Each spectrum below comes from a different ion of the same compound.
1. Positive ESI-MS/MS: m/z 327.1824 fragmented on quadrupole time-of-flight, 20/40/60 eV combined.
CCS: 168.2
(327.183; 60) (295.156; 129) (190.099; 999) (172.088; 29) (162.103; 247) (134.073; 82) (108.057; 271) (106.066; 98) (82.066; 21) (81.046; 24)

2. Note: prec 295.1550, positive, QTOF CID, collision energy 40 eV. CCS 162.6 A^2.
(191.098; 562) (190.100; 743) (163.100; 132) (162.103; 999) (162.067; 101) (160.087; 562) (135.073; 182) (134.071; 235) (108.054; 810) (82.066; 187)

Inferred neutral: 326.1751 from 327.1824 as [M+H]+, 326.1739 from 295.1550 as [M+H-CH3OH]+
{"formula": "C18H22N4O2", "fragments": "from the [M+H]+ precursor, 295.156 C17H19N4O+, 190.099 C10H12N3O+, 162.103 C9H12N3+, 108.057 C5H6N3+, 106.066 C7H8N+", "smiles": "c1cc(NC(=O)C2CCN(c3cnccn3)CC2)ccc1COC"}
